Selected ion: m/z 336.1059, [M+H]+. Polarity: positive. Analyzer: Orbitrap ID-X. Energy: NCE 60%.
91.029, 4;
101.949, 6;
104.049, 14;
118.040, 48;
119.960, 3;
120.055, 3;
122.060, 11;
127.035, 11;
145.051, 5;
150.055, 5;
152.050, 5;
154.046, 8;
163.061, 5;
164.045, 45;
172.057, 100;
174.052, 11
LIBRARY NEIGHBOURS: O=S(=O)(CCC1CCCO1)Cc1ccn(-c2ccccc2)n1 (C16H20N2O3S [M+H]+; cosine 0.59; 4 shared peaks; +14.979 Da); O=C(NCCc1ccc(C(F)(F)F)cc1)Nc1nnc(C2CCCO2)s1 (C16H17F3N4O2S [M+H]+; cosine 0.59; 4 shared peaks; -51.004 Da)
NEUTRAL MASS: 335.0994
CANDIDATE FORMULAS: C14H16F3NO5 (+1.7 ppm), C15H12F3N5O (-2.3 ppm), C11H24Cl2FN3OS (-4.5 ppm); 36 CHNOPSFCl formulas within 5 ppm
FORMULA: C15H12F3N5O
FRAGMENTS: 174.052 C8H7F3N+, 163.061 C7H7N4O+, 154.046 C8H6F2N+, 145.051 C7H5N4+, 120.055 C6H6N3+, 118.040 C6H4N3+, 104.049 C7H6N+
GROUPS: amide, pyridine, pyrazole, pyrimidine, trifluoromethyl
SMILES: CC(NC(=O)c1ccnc2ccnn12)c1ccc(C(F)(F)F)nc1
